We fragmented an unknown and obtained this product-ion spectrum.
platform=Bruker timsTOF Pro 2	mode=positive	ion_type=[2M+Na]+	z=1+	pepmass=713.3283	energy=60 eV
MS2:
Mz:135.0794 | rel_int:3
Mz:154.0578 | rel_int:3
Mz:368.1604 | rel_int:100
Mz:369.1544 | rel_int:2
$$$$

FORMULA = C18H23N3O4
SMILES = COCCN1CC(C(=O)Nc2ccc3c(c2)CCC(=O)N3C)CC1=O
